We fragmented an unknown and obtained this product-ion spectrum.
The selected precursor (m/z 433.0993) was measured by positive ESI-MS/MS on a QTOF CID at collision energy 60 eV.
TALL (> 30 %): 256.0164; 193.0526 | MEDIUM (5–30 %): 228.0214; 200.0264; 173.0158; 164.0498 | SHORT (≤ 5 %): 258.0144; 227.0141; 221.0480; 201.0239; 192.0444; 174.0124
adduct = [M+H]+
formula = C21H21ClN2O4S
rdbe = 12
smiles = CS(=O)(=O)CC1CCCN(C(=O)c2cccc(Oc3cccc(Cl)c3C#N)c2)C1
